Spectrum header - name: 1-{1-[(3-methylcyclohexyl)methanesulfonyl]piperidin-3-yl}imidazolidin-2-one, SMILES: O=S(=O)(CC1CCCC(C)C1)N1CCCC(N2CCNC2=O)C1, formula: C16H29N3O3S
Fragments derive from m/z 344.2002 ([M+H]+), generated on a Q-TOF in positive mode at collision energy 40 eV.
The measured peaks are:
- Tall, over 30%: 84.081,170.130
- Medium, 5 to 30%: 69.070,111.117,153.103,198.071
- Short, up to 5%: 82.065,83.073,87.056,148.044,164.083,165.090
